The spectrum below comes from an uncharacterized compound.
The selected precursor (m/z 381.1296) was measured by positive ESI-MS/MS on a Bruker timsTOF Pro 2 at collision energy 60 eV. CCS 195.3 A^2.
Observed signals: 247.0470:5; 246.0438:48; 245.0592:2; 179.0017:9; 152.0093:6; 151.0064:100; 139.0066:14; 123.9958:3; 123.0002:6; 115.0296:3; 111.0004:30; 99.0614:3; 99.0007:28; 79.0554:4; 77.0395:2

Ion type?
[M+H]+
Monoisotopic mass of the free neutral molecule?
380.1215
Proposed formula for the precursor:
C18H20ClF2N4O+
Lost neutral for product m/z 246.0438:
C6H11F2N
Formula:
C18H19ClF2N4O
From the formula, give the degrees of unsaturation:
10
Which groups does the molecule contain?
amide, benzene ring, aryl chloride
State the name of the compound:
1-(2-chlorophenyl)-5-cyclopropyl-N-(4,4-difluorocyclohexyl)-1H-1,2,4-triazole-3-carboxamide
Translate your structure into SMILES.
O=C(NC1CCC(F)(F)CC1)c1nc(C2CC2)n(-c2ccccc2Cl)n1
